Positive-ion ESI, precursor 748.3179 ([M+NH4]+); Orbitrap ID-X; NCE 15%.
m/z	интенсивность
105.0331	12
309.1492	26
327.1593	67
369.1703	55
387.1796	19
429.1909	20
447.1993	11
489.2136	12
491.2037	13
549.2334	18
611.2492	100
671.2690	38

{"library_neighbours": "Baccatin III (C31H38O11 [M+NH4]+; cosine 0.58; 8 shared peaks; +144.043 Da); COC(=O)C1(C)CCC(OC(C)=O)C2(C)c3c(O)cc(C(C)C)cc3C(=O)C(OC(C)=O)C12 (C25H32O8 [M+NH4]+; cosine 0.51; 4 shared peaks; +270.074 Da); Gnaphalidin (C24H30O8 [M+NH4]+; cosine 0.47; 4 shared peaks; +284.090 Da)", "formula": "C37H46O15", "fragments": "671.2690 C35H43O13+, 611.2492 C33H39O11+, 549.2334 C28H37O11+", "diagnostic_ions": "105.0331 = benzoyl", "class": "Organic acids and derivatives / Carboxylic acids and derivatives", "np_class": "Terpenoids; Diterpenoids", "groups": "ester, ketone, alcohol, benzene ring", "smiles": "C=C1C(OC(C)=O)C(OC(=O)c2ccccc2)C(OC(C)=O)C(C)(C)C2OC(O)(C(C)C2=O)C2(OC(C)=O)CC(C)C(OC(C)=O)C2C1OC(C)=O", "name": "Kansuinin A", "reported_from": "Euphorbia kansui"}
